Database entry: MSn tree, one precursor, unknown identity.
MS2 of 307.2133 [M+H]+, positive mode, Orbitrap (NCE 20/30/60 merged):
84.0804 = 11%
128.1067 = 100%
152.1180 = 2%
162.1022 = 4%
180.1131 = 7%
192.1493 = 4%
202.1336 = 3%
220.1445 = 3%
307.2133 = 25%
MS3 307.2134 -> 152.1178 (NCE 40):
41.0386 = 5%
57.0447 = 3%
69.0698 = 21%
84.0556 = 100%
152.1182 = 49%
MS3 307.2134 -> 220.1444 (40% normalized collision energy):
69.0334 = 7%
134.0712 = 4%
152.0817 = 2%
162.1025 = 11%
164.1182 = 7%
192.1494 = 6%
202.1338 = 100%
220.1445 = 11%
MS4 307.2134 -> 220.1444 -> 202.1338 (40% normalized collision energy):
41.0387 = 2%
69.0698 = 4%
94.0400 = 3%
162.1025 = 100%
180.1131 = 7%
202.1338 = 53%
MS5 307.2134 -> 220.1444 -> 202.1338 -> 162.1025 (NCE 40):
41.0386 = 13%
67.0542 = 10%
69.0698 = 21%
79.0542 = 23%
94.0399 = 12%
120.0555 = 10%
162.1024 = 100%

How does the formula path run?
C16H27N4O2+ -(C8H13NO2)-> C8H14N3+
C16H27N4O2+ -(C4H9NO)-> C12H18N3O+ -(H2O)-> C12H16N3+ -(C3H4)-> C9H12N3+
Formula: C16H26N4O2
Smiles: CC(C)(C(=O)Nc1cc(C2CCCC2)[nH]n1)N1CCOCC1
